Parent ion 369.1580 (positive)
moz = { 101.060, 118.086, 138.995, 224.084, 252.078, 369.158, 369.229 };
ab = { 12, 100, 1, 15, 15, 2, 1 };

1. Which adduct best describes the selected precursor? [M+H]+
2. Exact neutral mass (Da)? 368.1503
3. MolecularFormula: C18H25ClN2O4
4. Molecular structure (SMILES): COC(=O)CCCNC(=O)C(CC(C)C)NC(=O)c1ccc(Cl)cc1
5. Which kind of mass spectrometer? Orbitrap ID-X
6. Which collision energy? NCE 15
